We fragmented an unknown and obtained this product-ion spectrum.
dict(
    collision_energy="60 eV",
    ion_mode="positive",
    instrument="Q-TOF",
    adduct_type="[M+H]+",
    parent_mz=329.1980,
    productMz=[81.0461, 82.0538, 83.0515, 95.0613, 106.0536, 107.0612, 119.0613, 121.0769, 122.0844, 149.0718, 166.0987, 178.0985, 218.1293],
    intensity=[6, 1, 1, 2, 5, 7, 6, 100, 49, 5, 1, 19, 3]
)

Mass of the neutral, [M+H]+ basis: 329.1980 - 1.0073 = 328.1907 Da
formula_candidates=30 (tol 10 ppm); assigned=C18H24N4O2; error=+2.4 ppm; rdbe=9
Going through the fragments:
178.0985 C9H12N3O+, loss of C9H13NO
122.0844 C7H10N2+, loss of C11H15N2O2
121.0769 C7H9N2+, loss of C11H16N2O2
119.0613 C7H7N2+, loss of C11H18N2O2
107.0612 C6H7N2+, loss of C12H18N2O2
Rough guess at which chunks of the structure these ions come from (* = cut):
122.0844 *C1CCCc2nccn21
121.0769 *C1CCCc2nccn21
119.0613 *C1CCCc2nccn21
107.0612 *CCCc1nccn1*
The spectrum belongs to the C18H24N4O2 compound CC1(C(=O)NC2C3CN(C(=O)C4CCCc5nccn54)CC32)CC1.
